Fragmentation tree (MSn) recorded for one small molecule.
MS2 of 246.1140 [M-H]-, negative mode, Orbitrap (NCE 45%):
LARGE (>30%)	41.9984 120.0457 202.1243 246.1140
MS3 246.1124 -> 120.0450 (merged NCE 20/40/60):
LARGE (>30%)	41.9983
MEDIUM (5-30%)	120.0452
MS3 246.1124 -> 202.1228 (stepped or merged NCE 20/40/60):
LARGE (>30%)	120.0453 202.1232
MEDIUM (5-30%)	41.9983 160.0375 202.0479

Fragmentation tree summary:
C14H16NO3- -(C7H10O2)-> C7H6NO-
C14H16NO3- -(CO2)-> C13H16NO-
FORMULA	C14H17NO3
SMILES	CC1(C(=O)O)CCN(C(=O)c2ccccc2)CC1
